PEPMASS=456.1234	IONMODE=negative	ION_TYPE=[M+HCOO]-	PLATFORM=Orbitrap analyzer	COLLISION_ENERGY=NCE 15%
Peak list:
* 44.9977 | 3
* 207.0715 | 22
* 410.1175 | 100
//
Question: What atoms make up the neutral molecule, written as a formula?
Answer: C21H21N3O4S
Question: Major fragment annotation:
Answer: 410.1175 C21H20N3O4S-; 44.9977 CHO2-
Question: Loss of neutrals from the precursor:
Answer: CH2O2 (formic acid from the adduct) to 410.1175
Question: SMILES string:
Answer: c12cc(-c3nnc(CSc4ccc(NC(=O)CCCC)cc4)o3)ccc1OCO2
Question: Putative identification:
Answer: N-[4-({[5-(2H-1,3-BENZODIOXOL-5-YL)-1,3,4-OXADIAZOL-2-YL]METHYL}SULFANYL)PHENYL]PENTANAMIDE
